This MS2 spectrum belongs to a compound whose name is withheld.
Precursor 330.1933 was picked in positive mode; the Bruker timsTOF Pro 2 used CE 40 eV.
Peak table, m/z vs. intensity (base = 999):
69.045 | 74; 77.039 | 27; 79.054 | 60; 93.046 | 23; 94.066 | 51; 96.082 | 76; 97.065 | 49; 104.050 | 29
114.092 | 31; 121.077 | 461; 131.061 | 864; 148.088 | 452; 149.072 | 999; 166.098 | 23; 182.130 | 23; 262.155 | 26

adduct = [M+H]+
fragments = 149.072 C8H9N2O+, 148.088 C8H10N3+, 131.061 C8H7N2+, 121.077 C7H9N2+, 96.082 C6H10N+, 94.066 C6H8N+, 79.054 C6H7+, 69.045 C3H5N2+
formula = C17H23N5O2
rdbe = 9
smiles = C1C(Cn2ccnc2)CC(O)C1NC(=O)c1ncccc1NCC
